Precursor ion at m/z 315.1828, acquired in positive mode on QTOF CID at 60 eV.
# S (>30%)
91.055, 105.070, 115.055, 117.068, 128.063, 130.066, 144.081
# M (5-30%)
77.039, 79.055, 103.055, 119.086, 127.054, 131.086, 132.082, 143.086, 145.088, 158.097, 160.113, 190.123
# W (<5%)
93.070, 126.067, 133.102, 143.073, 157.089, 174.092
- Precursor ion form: [M+H]+
- Possible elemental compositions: C17H22N4O2 (+4.0 ppm), C9H27ClN8S (-4.0 ppm), C14H26ClF3N2 (+5.9 ppm), C14H26N4O2S (-6.8 ppm), C22H22N2 (-8.8 ppm); 26 CHNOPSFCl formulas within 10 ppm
- Provide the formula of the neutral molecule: C17H22N4O2
- Report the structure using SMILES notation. Cc1ccccc1C1CN(Cc2nnc3n2CCOC3)CCO1
